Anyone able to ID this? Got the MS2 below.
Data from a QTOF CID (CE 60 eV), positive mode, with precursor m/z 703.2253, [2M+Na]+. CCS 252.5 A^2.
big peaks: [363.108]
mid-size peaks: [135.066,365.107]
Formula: C16H21ClN2O4
Smiles: COCC1(C(N)=O)CCCN1Cc1cc2c(cc1Cl)OCCO2
